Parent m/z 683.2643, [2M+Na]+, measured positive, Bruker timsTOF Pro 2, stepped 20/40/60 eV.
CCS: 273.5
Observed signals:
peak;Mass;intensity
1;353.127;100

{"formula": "C18H19FN2O3", "fragments": "353.127 C18H19FN2NaO3+"}
